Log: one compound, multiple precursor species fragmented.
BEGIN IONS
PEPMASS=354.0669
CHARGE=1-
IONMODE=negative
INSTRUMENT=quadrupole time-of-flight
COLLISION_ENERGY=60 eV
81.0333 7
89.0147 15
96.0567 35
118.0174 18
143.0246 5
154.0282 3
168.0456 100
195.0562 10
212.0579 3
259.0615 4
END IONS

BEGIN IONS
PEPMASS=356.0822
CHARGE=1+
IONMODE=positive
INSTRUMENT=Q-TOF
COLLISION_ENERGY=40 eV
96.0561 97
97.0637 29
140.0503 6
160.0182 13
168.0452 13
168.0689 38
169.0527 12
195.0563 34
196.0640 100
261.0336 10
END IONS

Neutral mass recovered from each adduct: 355.0742 from 354.0669 as [M-H]-, 355.0749 from 356.0822 as [M+H]+.
Q: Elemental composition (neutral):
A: C16H13N5O3S
Q: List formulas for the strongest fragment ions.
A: from the [M-H]- precursor, 195.0562 C12H7N2O-, 96.0567 C4H6N3-, 89.0147 C5HN2-
Q: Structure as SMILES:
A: Cn1nccc1NS(=O)(=O)c1cnc2onc(-c3ccccc3)c2c1
